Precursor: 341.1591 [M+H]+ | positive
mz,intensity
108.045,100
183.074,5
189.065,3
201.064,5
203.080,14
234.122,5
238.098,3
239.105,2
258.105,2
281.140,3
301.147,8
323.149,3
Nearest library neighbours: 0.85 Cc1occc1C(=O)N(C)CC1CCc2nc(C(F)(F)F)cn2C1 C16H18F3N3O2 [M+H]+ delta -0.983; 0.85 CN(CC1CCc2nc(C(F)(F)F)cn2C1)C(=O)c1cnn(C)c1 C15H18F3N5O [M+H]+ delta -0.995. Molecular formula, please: C16H19F3N4O. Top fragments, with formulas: 301.147 C16H18FN4O+, 234.122 C10H15F3N3+, 203.080 C9H10F3N2+, 201.064 C9H8F3N2+, 108.045 C6H6NO+. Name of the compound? N,2-dimethyl-N-{[2-(trifluoromethyl)-5H,6H,7H,8H-imidazo[1,2-a]pyridin-6-yl]methyl}-1H-pyrrole-3-carboxamide. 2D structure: Cc1[nH]ccc1C(=O)N(C)CC1CCc2nc(C(F)(F)F)cn2C1. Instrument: Bruker timsTOF Pro 2. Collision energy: 40 eV. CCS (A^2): 172.1.
